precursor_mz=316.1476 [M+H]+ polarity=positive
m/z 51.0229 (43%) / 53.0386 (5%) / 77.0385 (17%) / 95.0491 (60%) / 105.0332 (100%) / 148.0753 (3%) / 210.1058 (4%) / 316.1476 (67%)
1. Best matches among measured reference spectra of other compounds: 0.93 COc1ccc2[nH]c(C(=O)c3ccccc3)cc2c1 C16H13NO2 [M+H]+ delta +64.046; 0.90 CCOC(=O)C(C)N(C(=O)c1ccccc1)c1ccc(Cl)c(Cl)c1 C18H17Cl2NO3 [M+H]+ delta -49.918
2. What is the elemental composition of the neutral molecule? C17H21N3OS
3. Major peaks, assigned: 210.1058 C10H16N3S+, 105.0332 C7H5O+, 77.0385 C6H5+, 53.0386 C4H5+, 51.0229 C4H3+
4. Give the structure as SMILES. CC(C)c1cnc(N2CCN(C(=O)c3ccccc3)CC2)s1
5. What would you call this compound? 1-benzoyl-4-[5-(propan-2-yl)-1,3-thiazol-2-yl]piperazine
6. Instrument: Orbitrap ID-X, MSn scans merged into one pseudo-MS2
7. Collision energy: stepped or merged NCE 20/30/40/60
